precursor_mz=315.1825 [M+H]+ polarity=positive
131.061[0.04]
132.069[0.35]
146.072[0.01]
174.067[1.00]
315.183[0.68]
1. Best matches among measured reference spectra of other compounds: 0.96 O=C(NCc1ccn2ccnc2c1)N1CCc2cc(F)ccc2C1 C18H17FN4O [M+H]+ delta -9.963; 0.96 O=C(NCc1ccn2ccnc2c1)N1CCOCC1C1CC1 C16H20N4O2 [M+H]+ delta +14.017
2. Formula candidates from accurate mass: C12H25F3N4S (+0.1 ppm), C15H27N2O3P (-2.2 ppm), C17H22N4O2 (+3.0 ppm), C11H24F2N4O4 (-4.3 ppm), C16H26O6 (+7.3 ppm); 28 CHNOPSFCl formulas within 10 ppm
3. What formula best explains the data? C17H22N4O2
4. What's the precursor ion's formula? C17H23N4O2+
5. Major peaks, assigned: 174.067 C9H8N3O+; 132.069 C8H8N2+; 131.061 C8H7N2+
6. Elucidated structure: O=C(NCc1ccn2ccnc2c1)N1CCOC2(CCCC2)C1
7. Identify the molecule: N-({imidazo[1,2-a]pyridin-7-yl}methyl)-6-oxa-9-azaspiro[4.5]decane-9-carboxamide
8. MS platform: Bruker timsTOF Pro 2
9. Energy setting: stepped 20/40/60 eV
10. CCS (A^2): 182.3
